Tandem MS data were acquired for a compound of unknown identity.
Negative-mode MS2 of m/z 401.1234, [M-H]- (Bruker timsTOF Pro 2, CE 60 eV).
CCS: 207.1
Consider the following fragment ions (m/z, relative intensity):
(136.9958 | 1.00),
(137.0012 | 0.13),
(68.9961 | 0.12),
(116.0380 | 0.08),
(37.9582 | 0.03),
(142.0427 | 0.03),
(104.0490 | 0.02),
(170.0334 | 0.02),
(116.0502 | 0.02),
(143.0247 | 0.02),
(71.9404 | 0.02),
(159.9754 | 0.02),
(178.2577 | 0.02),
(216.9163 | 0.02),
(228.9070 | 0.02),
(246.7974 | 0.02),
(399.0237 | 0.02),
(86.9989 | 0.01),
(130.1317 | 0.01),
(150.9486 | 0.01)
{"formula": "C20H17F3N4O2", "smiles": "O=C(NCC1(c2ccccn2)CCC1)c1cccc(-c2noc(C(F)(F)F)n2)c1", "name": "N-{[1-(pyridin-2-yl)cyclobutyl]methyl}-3-[5-(trifluoromethyl)-1,2,4-oxadiazol-3-yl]benzamide"}
